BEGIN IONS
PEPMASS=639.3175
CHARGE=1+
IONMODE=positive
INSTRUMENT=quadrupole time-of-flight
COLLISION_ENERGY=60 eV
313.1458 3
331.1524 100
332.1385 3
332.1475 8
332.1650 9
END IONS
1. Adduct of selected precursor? [2M+Na]+
2. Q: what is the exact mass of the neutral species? 308.1637
3. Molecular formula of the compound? C18H20N4O
4. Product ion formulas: 331.1524 C18H20N4NaO+
